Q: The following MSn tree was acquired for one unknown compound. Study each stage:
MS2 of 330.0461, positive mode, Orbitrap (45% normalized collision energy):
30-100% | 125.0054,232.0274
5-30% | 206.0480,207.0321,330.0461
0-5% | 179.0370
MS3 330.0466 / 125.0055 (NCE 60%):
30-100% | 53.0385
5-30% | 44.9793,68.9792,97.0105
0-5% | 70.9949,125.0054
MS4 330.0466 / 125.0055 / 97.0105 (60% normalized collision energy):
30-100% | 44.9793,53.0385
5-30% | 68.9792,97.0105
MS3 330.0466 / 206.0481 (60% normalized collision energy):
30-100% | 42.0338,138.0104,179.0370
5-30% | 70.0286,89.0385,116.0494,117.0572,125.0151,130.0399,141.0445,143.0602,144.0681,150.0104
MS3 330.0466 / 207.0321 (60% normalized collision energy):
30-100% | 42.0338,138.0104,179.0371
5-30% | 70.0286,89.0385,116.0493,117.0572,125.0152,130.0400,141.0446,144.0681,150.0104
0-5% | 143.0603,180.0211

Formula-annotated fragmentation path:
C16H13ClN3OS+, minus C10H8ClN3 gives C6H5OS+, minus CO gives C5H5S+
C16H13ClN3OS+, minus C6H4OS gives C10H9ClN3+
How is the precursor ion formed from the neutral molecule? [M+H]+. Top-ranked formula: C16H12ClN3OS. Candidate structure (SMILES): Cc1ccc(C(=O)Nc2cnc(-c3cccc(Cl)c3)nc2)s1.
